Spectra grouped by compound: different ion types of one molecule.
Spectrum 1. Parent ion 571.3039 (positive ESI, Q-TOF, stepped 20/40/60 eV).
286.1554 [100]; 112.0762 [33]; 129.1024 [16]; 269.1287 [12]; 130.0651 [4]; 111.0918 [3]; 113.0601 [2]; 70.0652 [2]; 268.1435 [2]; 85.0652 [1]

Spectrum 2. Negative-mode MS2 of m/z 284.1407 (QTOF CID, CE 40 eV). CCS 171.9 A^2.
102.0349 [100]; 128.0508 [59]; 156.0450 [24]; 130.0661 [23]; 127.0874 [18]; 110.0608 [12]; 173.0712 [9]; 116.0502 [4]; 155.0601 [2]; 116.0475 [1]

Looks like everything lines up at 285.1483 from 571.3039 as [2M+H]+, 285.1480 from 284.1407 as [M-H]- neutral.
- Which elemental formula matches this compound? C16H19N3O2
- Assigned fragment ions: from the [2M+H]+ precursor, 286.1554 C16H20N3O2+, 269.1287 C16H17N2O2+, 130.0651 C9H8N+, 129.1024 C6H13N2O+, 112.0762 C6H10NO+
- Propose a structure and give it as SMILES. CC1NC(=O)CCC1NC(=O)CCc1ccc(C#N)cc1
